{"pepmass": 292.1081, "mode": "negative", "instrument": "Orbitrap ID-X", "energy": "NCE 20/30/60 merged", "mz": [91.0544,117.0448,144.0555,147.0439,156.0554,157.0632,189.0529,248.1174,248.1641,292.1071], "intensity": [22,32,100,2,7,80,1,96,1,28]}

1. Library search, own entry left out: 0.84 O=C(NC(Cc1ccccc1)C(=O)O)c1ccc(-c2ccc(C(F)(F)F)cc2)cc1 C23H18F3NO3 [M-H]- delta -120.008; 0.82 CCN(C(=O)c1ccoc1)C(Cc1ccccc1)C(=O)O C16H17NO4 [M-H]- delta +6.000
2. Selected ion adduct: [M-H]-
3. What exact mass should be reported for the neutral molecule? 293.1164
4. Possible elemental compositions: C12H15F4N3O (+0.9 ppm), C10H12FN9O (+1.7 ppm), C17H15N3O2 (-3.6 ppm), C11H20ClN3O4 (+3.9 ppm); 14 CHNOPSFCl formulas within 5 ppm
5. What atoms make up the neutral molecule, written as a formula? C17H15N3O2
6. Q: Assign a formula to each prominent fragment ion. 248.1174 C16H14N3-, 157.0632 C9H7N3-, 144.0555 C8H6N3-
7. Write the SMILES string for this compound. n1cnc2ccccc2c1NC(Cc1ccccc1)C(=O)O
8. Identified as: 3-phenyl-2-[(quinazolin-4-yl)amino]propanoicacid
